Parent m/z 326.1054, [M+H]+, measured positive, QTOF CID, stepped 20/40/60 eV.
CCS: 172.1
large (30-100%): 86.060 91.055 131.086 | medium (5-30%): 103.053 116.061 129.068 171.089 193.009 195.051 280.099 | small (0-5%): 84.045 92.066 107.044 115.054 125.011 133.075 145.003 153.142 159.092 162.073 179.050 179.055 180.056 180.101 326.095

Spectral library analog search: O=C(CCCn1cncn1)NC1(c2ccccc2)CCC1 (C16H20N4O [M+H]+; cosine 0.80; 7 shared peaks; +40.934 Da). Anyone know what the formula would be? C15H19NO5S. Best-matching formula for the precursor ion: C15H20NO5S+. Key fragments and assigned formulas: 280.099 C14H18NO3S+; 131.086 C10H11+; 116.061 C9H8+; 91.055 C7H7+; 86.060 C4H8NO+. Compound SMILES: O=C(O)C1(NS(=O)(=O)c2ccc3c(c2)CCCC3)CCOC1. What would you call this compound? 3-(5,6,7,8-tetrahydronaphthalene-2-sulfonamido)oxolane-3-carboxylic acid.
